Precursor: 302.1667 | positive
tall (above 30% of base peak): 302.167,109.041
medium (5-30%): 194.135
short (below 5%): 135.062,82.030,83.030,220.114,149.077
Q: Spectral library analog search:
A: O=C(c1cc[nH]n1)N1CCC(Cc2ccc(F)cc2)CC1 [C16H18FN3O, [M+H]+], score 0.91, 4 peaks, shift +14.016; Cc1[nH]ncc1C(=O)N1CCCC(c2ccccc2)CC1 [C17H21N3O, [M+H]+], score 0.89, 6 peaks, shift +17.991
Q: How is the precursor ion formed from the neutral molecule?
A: [M+H]+
Q: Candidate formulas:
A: C17H20FN3O (+1.3 ppm), C20H19N3 (+5.1 ppm), C13H26ClF2NO2 (-8.6 ppm), C14H24FN3OS (-9.9 ppm); 21 CHNOPSFCl formulas within 10 ppm
Q: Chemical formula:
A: C17H20FN3O
Q: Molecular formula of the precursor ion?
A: C17H21FN3O+
Q: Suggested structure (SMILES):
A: Cc1[nH]ncc1C(=O)N1CCC(Cc2ccc(F)cc2)CC1
Q: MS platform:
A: Bruker timsTOF Pro 2
Q: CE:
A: 20/40/60 eV combined
Q: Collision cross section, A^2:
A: 177.1
